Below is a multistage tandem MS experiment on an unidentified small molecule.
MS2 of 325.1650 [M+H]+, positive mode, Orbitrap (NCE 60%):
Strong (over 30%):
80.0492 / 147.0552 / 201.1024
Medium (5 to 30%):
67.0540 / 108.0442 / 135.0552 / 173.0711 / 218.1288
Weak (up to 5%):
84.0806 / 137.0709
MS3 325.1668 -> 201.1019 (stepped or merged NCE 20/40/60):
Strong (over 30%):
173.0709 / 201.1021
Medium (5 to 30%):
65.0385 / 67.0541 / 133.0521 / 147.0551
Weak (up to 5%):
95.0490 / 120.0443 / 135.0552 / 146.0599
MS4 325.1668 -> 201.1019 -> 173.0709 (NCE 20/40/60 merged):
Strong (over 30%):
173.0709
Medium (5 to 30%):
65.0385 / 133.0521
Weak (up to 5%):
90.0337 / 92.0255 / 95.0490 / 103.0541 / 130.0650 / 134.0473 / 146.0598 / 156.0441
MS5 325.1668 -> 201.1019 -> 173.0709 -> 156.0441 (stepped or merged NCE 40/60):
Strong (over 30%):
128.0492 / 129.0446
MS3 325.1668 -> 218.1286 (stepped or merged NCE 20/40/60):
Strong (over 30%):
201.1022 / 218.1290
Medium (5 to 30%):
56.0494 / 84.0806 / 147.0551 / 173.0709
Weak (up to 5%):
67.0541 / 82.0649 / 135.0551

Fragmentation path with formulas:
C18H21N4O2+ -(C6H8N2O)-> C12H13N2O+ -(C2H4)-> C10H9N2O+ -(H3N)-> C10H6NO+
C18H21N4O2+ -(C6H5NO)-> C12H16N3O+
1. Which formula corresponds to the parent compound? C18H20N4O2
2. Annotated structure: O=C(Cn1cccc1)NCC1CCCN1c1nc2ccccc2o1
